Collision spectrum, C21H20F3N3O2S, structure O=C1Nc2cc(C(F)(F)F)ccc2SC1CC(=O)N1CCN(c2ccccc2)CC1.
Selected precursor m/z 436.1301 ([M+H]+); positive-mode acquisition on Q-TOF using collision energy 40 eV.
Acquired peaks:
'120.0812','12' (C8H10N+)
'163.1237','64'
'204.0098','19' (C8H5F3NS+)
'232.0047','100' (C9H5F3NOS+)
'234.0020','6' (C11H5FNO2S+)
'246.0199','11' (C10H7F3NOS+)
'256.0045','20' (C11H5F3NOS+)
'274.0153','31' (C11H7F3NO2S+)
CCS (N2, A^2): 199.2
